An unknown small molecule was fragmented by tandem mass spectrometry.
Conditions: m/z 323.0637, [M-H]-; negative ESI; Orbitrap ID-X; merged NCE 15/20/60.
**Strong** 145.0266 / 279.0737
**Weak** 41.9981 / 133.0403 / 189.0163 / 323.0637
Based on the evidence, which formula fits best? C15H11F3N2O3. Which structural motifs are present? carboxylic acid; amide; benzene ring; pyridine; trifluoromethyl. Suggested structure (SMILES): C(=O)(O)c1cc(C(F)(F)F)ccc1C(=O)Nc1cccc(C)n1.
